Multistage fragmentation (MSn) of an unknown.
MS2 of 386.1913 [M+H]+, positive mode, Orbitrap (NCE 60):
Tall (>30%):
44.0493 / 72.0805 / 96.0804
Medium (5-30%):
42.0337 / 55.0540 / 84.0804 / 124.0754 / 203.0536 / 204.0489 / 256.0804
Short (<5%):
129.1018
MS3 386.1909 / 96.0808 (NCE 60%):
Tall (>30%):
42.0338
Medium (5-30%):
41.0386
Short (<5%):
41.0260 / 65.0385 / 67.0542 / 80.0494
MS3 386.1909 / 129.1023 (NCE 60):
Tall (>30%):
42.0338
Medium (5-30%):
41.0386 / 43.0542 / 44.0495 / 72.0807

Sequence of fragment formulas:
C16H23F3N7O+, minus C10H13F3N6O gives C6H10N+
C16H23F3N7O+, minus C10H10F3N5 gives C6H13N2O+
1. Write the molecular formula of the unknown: C16H22F3N7O
2. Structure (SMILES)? CCCNC(=O)CN1CCC(Nc2cc(C(F)(F)F)nc3ncnn23)CC1
